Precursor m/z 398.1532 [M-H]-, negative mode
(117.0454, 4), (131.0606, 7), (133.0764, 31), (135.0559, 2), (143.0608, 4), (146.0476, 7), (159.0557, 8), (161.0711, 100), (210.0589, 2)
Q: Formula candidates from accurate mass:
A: C22H18FN7 (-0.7 ppm), C12H24F2N7O4P (+2.3 ppm), C21H25N3O3S (-3.0 ppm), C13H23F6N3O4 (+3.0 ppm), C14H31ClN5O2PS (-5.0 ppm); 58 CHNOPSFCl formulas within 5 ppm
Q: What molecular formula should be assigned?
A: C21H25N3O3S
Q: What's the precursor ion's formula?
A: C21H24N3O3S-
Q: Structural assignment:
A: C(Cn1nc(C)c(-c2ccco2)c1C)NS(=O)(=O)c1ccc2c(c1)CCCC2
Q: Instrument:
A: Orbitrap ID-X
Q: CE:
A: 60% (normalized)
